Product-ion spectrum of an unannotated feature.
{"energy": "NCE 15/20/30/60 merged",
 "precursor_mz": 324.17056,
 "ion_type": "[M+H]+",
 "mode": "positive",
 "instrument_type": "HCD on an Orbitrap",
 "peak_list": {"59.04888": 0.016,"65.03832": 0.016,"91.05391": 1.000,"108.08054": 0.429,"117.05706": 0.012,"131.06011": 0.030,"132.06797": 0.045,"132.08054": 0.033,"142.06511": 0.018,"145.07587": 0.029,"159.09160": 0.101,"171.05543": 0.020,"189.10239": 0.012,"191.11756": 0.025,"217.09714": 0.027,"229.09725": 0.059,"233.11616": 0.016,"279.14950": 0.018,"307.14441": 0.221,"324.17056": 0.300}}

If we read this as [M+H]+, the neutral should be 324.17056 - 1.0073 = 323.1633 Da.
Formula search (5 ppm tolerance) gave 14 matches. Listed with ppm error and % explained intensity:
C19H21N3O2 -0.3 ppm, 100%
C9H19F2N9O2 +0.9 ppm, 96%
C14H22ClN7 +2.4 ppm, 98%
C12H21N9S -2.4 ppm, 96%
C14H22ClN7 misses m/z 59.04888; C19H21N3O2 gets it as C3H7O+.
C19H21N3O2 is favoured by the fragmentation data (-0.3 ppm; RDBE 11).
Which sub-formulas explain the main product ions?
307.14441 C19H19N2O2+, loss of ammonia (H3N)
229.09725 C13H13N2O2+, loss of C6H9N
159.09160 C10H11N2+, loss of C9H11NO2
132.08054 C9H10N+, loss of C10H12N2O2
132.06797 C8H8N2+, loss of C11H14NO2
108.08054 C7H10N+, loss of C12H12N2O2
91.05391 C7H7+, loss of C12H15N3O2; benzyl/tropylium
Substructures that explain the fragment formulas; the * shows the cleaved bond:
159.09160 *CCn1ccc2c(N*)cccc21
132.08054 *Cn1ccc2c(*)cccc21
132.06797 *Nc1cccc2c1ccn2*
108.08054 *NCc1ccccc1
We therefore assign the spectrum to COCCn1ccc2c(NC(=O)NCc3ccccc3)cccc21, a compound of formula C19H21N3O2.
